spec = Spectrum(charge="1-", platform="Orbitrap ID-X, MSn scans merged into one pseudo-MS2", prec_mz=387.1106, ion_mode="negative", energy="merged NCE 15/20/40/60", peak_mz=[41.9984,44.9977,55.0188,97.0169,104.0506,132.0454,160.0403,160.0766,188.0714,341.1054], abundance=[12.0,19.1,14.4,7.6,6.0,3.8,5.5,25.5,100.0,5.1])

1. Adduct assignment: [M+HCOO]-
2. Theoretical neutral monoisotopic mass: 342.1135
3. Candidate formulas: C13H20F2O8 (-0.7 ppm), C9H17ClF2N8O2 (-2.1 ppm), C20H14N4O2 (+2.1 ppm), C19H19ClN2O2 (-3.2 ppm), C20H22OS2 (+3.5 ppm); 40 CHNOPSFCl formulas within 5 ppm
4. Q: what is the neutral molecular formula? C19H19ClN2O2
5. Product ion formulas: 188.0714 C11H10NO2-, 160.0766 C10H10NO-, 55.0188 C3H3O-
6. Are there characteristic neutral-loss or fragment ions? 41.9984 = cyanate
7. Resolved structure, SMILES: Cc1c(Cl)cccc1N1CC(C(=O)NCc2ccccc2)CC1=O
